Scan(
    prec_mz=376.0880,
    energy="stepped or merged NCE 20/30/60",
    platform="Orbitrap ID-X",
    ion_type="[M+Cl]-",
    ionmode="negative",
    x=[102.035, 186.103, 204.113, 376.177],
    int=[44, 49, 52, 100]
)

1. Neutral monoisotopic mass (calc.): 341.1183
2. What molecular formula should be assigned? C20H20ClNO2
3. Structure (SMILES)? CC(Cc1cc2ccccc2o1)NC(=O)CCc1cccc(Cl)c1
